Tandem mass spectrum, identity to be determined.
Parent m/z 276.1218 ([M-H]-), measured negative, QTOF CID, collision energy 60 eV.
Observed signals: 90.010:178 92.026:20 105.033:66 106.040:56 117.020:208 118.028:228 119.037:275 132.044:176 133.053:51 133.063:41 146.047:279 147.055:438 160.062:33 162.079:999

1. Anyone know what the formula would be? C11H15N7O2
2. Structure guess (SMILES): CNC(=O)NC(=O)Cn1cnc2c(N(C)C)ncnc21
